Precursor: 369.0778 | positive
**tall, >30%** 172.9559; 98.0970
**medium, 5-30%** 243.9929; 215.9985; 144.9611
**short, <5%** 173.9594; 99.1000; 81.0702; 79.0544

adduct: [M+H-NH3]+
candidate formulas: C15H19F4NO4S (-0.1 ppm), C17H21Cl2N3O3 (+2.8 ppm), C10H15ClF3N9O2 (-4.8 ppm); 147 CHNOPSFCl formulas within 10 ppm
formula: C17H21Cl2N3O3
precursor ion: C17H19Cl2N2O3+
fragments: 243.9929 C10H8Cl2NO2+, 215.9985 C9H8Cl2NO+, 172.9559 C7H3Cl2O+, 144.9611 C6H3Cl2+, 98.0970 C6H12N+
groups: amide, benzene ring, aryl chloride
smiles: CC(NC(=O)c1cccc(Cl)c1Cl)C(=O)NC1(C(N)=O)CCCCC1
name: 1-{2-[(2,3-dichlorophenyl)formamido]propanamido}cyclohexane-1-carboxamide
instrument: Bruker timsTOF Pro 2
collision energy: stepped 20/40/60 eV
ccs: 186.7
